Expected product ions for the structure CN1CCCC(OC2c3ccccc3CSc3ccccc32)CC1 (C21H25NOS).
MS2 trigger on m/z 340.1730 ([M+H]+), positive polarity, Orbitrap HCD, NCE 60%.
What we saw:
44.0494 (int. 8) <C2H6N+>; 55.0541 (int. 2) <C4H7+>; 56.0494 (int. 3) <C3H6N+>; 58.0650 (int. 7) <C3H8N+>; 83.0853 (int. 2) <C6H11+>; 84.0806 (int. 13) <C5H10N+>; 91.0541 (int. 3) <C7H7+>; 100.0756 (int. 2) <C5H10NO+>; 110.0962 (int. 4) <C7H12N+>; 128.1068 (int. 5) <C7H14NO+>; 130.1225 (int. 35) <C7H16NO+>; 178.0777 (int. 100) <C14H10+>; 179.0854 (int. 12) <C14H11+>; 211.0576 (int. 32) <C14H11S+>
